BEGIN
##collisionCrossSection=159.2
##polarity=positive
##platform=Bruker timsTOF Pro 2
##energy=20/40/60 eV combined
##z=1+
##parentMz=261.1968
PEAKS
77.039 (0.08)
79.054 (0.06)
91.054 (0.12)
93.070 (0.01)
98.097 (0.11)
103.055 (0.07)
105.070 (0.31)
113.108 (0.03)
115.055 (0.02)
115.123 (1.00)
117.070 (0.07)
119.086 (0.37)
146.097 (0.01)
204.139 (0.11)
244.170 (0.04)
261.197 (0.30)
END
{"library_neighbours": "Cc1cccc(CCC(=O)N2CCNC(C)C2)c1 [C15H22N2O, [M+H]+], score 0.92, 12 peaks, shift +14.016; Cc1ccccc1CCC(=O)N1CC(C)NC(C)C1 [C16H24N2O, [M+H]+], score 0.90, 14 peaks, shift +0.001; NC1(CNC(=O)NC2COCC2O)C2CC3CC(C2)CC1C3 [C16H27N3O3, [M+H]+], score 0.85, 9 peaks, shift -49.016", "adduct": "[M+H]+", "formula": "C16H24N2O", "fragments": "119.086 C9H11+, 115.123 C6H15N2+, 105.070 C8H9+", "rdbe": "6", "smiles": "Cc1cccc(CCC(=O)N2CC(C)NC(C)C2)c1"}
